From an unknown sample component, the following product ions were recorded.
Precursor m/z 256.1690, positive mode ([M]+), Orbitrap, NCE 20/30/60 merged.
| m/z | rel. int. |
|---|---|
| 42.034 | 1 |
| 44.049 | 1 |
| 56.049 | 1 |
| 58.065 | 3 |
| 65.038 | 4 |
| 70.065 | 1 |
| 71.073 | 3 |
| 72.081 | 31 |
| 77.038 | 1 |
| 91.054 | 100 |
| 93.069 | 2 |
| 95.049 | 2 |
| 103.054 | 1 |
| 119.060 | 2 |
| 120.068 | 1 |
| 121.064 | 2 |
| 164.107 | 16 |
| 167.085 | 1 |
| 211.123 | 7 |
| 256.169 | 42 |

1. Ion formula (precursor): C17H22NO+
2. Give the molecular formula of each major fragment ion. 164.107 C10H14NO+, 91.054 C7H7+, 72.081 C4H10N+, 65.038 C5H5+
3. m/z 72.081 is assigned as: C4H10N+
4. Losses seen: C7H8 (toluene) to 164.107
5. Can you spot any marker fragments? 91.054 = benzyl/tropylium, 58.065 = dimethyliminium
6. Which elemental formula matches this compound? C17H22NO+
7. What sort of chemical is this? Benzenoids > Benzene and substituted derivatives > Phenylmethylamines
8. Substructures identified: quaternary ammonium, benzene ring
9. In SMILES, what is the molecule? C[N+](C)(CCOc1ccccc1)Cc1ccccc1
10. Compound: Bephenium
